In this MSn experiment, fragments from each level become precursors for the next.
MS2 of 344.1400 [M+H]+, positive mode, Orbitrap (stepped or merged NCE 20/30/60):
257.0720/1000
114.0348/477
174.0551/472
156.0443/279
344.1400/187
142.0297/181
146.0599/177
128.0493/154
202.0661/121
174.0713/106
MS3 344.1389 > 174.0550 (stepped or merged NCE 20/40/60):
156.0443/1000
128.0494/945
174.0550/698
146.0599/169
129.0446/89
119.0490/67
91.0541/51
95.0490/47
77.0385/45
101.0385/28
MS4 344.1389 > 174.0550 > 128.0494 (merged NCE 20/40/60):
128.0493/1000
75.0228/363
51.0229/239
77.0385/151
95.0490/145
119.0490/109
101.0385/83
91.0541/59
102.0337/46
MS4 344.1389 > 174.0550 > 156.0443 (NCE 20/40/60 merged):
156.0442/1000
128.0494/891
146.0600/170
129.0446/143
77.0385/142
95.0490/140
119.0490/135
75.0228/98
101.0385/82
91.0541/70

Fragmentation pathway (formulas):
C18H19FN3O3+ -(C8H11FN2O)-> C10H8NO2+ -(CH2O2)-> C9H6N+
C18H19FN3O3+ -(C8H11FN2O)-> C10H8NO2+ -(H2O)-> C10H6NO+
{"formula": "C18H18FN3O3", "smiles": "Cc1ccc(NC(=O)c2ccc(F)cn2)cc1C(=O)N1CCOCC1"}
